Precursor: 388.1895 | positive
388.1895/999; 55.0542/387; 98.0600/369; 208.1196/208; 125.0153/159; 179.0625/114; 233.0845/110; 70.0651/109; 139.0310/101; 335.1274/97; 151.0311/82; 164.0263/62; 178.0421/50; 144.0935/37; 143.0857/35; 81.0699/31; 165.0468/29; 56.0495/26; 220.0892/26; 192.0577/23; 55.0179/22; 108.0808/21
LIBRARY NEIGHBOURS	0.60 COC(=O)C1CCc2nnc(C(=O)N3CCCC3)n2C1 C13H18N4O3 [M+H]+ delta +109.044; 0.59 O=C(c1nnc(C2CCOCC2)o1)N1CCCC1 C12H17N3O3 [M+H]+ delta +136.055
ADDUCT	[M+H]+
FORMULA	C20H26ClN5O
FRAGMENTS	208.1196 C9H14N5O+; 179.0625 C11H12Cl+; 151.0311 C9H8Cl+; 139.0310 C8H8Cl+; 125.0153 C7H6Cl+; 98.0600 C5H8NO+; 70.0651 C4H8N+; 55.0542 C4H7+
GROUPS	amide, benzene ring, piperidine, pyrrolidine, aryl chloride
SMILES	Cn1c(C(=O)N2CCCC2)nnc1N1CCC(C)(c2cccc(Cl)c2)CC1
INSTRUMENT	Orbitrap ID-X
COLLISION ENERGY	NCE 20/60 merged
